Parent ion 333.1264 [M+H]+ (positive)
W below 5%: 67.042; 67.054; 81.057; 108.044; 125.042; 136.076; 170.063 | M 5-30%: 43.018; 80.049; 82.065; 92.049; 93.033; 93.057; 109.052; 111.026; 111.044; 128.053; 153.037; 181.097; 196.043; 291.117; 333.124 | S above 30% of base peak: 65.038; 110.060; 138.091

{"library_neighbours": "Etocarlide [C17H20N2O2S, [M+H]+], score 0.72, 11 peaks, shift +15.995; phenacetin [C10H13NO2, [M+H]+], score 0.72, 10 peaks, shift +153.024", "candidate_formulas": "C17H20N2O3S (-1.0 ppm), C10H14F6N6 (+2.1 ppm), C25H16O (-3.0 ppm), C10H17FN8O2S (+3.6 ppm); 37 CHNOPSFCl formulas within 5 ppm", "formula": "C17H20N2O3S", "fragments": "138.091 C8H12NO+, 110.060 C6H8NO+, 93.033 C6H5O+, 65.038 C5H5+, 43.018 C2H3O+", "groups": "ketone, urea, benzene ring, thiophene", "smiles": "CCOc1ccc(NC(=O)NCCc2ccc(C(C)=O)s2)cc1", "instrument": "Orbitrap ID-X, MSn scans merged into one pseudo-MS2", "collision_energy": "merged NCE 15/20/40/60"}
